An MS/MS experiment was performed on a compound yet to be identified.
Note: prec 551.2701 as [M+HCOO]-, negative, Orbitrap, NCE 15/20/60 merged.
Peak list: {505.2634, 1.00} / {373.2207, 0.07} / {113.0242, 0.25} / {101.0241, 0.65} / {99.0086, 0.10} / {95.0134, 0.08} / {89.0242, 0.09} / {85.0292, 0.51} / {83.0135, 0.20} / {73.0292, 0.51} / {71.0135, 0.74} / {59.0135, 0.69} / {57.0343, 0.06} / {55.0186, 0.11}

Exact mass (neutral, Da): 506.2727. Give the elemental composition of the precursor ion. C25H43O13-. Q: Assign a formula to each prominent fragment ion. 505.2634 C24H41O11-; 113.0242 C5H5O3-; 101.0241 C4H5O3-; 85.0292 C4H5O2-; 83.0135 C4H3O2-; 73.0292 C3H5O2-; 71.0135 C3H3O2-; 59.0135 C2H3O2-. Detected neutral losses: CH2O2 (formic acid from the adduct) to 505.2634. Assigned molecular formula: C24H42O11. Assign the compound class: Lipids and lipid-like molecules > Prenol lipids > Terpene glycosides. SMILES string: CC(O)C=CC1C(C)CC(OC2OC(COC3OCC(O)(CO)C3O)C(O)C(O)C2O)CC1(C)C.
